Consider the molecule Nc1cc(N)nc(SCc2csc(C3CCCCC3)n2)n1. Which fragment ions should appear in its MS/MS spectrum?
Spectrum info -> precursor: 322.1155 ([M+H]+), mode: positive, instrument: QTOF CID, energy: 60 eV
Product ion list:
mz,intensity,formula
70.996,100,
81.071,4,C6H9+
83.087,48,C6H11+
91.055,3,
98.006,51,C4H4NS+
110.097,27,
112.022,6,C5H6NS+
118.066,3,
119.073,3,
125.031,3,
132.082,3,
146.097,8,
147.105,5,
152.054,3,C8H10NS+
179.077,3,C10H13NS+
180.085,22,C10H14NS+
Collision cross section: 174.1
